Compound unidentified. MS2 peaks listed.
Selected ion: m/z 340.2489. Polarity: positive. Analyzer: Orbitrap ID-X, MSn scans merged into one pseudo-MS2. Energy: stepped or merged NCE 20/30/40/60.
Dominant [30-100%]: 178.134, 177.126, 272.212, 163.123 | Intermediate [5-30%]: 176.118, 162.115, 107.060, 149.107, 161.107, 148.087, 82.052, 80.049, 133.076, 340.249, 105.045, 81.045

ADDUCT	[M+H]+
FORMULA	C20H29N5
SMILES	c1cc(CNC(c2ncc[nH]2)C2CCCCC2)cc(N2CCCC2)n1
